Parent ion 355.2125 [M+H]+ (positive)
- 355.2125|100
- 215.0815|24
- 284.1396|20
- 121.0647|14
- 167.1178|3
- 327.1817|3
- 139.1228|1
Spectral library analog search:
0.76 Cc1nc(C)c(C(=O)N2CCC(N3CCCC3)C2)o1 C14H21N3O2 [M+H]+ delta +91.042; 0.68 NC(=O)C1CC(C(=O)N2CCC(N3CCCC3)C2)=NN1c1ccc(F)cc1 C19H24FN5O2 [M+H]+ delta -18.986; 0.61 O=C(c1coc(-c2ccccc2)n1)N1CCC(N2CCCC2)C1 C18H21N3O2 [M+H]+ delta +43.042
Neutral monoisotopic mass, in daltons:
354.2056
Candidate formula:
C20H26N4O2
Annotate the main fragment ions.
284.1396 C16H18N3O2+; 215.0815 C12H11N2O2+; 121.0647 C8H9O+
Substructure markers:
121.0647 = methoxybenzyl
Structure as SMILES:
n1(Cc2ccc(OC)cc2)cc(C(=O)N2CCC(N3CCCC3)C2)cn1
MS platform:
Orbitrap ID-X
Energy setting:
20% (normalized)
